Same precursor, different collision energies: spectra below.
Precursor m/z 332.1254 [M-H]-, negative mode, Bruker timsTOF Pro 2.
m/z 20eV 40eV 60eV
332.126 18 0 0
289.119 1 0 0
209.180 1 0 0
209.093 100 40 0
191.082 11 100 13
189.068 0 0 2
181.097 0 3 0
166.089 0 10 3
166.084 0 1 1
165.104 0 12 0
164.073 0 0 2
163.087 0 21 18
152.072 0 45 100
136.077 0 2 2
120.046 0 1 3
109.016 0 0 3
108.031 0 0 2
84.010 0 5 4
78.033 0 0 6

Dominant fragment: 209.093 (C10H13N2O3-) at low energy, 152.072 (C8H10NO2-) at high energy.
{"formula": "C16H19N3O5", "smiles": "O=C(CN1C(=O)C2CCCCC2C1=O)NC(=O)NCc1ccco1"}
